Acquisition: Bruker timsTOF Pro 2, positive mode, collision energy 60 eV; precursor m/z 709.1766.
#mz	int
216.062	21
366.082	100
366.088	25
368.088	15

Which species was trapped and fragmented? [2M+Na]+
What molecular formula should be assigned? C15H14ClN7O
Best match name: N-(4-chloro-2,3-dihydro-1H-inden-1-yl)-5-methyl-1-(4H-1,2,4-triazol-3-yl)-1H-1,2,4-triazole-3-carboxamide
Give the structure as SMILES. n1nc[nH]c1-n1nc(C(=O)NC2CCc3c(Cl)cccc32)nc1C
